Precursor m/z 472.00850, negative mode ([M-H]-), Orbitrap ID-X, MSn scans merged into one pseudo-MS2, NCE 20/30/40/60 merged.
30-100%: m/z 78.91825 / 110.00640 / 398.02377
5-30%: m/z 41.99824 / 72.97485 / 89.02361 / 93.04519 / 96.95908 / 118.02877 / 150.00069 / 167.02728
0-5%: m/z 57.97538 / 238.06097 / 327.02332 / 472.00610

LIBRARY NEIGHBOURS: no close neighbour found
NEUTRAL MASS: 473.0157
FORMULA: C19H16BrN5O3S
GROUPS: ester; amide; thioether; benzene ring; pyridine; pyrazole; aryl bromide
SMILES: Cn1ncc(Br)c1C(=O)Oc1cccc(C=NNC(=O)CSc2ccccn2)c1
